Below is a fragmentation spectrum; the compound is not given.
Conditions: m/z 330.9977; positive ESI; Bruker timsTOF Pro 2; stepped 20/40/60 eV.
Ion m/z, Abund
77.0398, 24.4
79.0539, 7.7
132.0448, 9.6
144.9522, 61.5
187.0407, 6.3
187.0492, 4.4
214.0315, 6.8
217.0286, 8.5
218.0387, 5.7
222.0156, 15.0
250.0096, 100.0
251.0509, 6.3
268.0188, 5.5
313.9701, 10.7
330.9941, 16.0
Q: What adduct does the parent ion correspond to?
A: [M+H]+
Q: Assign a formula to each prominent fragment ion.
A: 313.9701 C12H9ClNO3S2+, 250.0096 C12H9ClNOS+, 222.0156 C11H9ClNS+, 214.0315 C12H8NOS+, 132.0448 C8H6NO+, 77.0398 C6H5+
Q: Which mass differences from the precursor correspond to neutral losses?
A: H3N (ammonia) to 313.9701
Q: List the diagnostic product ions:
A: 77.0398 = phenyl
Q: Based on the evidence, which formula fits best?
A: C12H11ClN2O3S2
Q: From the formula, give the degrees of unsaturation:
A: 8
Q: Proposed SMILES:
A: c1(C)ccc(NC(=O)c2sccc2Cl)cc1S(N)(=O)=O
